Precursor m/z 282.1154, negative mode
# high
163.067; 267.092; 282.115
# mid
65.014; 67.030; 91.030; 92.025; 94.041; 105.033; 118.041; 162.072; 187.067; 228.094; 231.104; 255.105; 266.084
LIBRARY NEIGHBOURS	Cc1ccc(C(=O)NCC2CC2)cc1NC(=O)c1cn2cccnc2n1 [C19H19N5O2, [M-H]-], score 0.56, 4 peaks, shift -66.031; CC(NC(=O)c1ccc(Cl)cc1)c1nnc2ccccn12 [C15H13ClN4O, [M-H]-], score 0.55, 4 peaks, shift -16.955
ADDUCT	[M-H]-
FORMULA	C15H14FN5
FRAGMENTS	267.092 C14H10FN5-, 187.067 C11H8FN2-, 67.030 C3H3N2-
NEUTRAL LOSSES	CH3 (a methyl radical) to 267.092
SMILES	CCc1cc(Nc2cc(-n3ccnc3)ncn2)ccc1F
INSTRUMENT	Orbitrap ID-X
COLLISION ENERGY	45% (normalized)
